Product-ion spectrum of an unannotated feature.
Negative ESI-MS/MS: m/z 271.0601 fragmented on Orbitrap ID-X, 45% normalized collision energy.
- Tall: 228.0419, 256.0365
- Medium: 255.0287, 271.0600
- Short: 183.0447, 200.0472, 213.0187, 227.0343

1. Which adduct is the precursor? [M-H]-
2. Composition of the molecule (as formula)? C15H12O5
3. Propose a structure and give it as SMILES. COc1cc(O)c2c(=O)oc3cc(O)cc(C)c3c2c1
4. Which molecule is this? Alternariol monomethyl ether
